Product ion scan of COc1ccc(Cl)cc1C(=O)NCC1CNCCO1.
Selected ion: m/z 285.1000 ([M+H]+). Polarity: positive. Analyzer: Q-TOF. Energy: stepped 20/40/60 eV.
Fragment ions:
{"ms2": {"75.0231": 4,"77.0387": 7,"97.9920": 4,"100.0759": 21,"111.0002": 25,"113.0158": 3,"125.9875": 33,"153.9819": 9,"169.0055": 100,"186.0319": 4,"285.1001": 45}}
